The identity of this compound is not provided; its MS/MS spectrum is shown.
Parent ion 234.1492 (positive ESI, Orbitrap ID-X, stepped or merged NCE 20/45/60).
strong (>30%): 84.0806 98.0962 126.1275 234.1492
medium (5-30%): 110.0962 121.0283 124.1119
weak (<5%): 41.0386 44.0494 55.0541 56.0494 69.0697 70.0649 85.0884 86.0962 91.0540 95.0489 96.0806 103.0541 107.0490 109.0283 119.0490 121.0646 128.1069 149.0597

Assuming [M+H]+, subtracting the adduct gives 234.1492 - 1.0073 = 233.1419 Da for the neutral.
Considering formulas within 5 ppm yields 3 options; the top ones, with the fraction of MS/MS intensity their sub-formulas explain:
C7H19N7S -1.5 ppm, 54%
C14H19NO2 +1.5 ppm, 100%
C11H20FNO3 -3.4 ppm, 91%
The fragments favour C14H19NO2 (+1.5 ppm; RDBE 6).
Fragment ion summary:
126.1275 C8H16N+, loss of C6H4O2
124.1119 C8H14N+, loss of C6H6O2
110.0962 C7H12N+, loss of C7H8O2
98.0962 C6H12N+, loss of C8H8O2
84.0806 C5H10N+, loss of C9H10O2; tetrahydropyridinium (piperidine type)
Which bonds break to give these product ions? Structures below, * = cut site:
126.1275 *CC(*)CN1CCCCC1
124.1119 *CC(*)CN1CCCCC1
110.0962 *C(*)CN1CCCCC1
98.0962 *CN1CCCCC1
To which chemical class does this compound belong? Benzodioxanes / Benzo-1,4-dioxanes
Top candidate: Piperoxan, C14H19NO2, SMILES c1cccc2c1OC(CN1CCCCC1)CO2
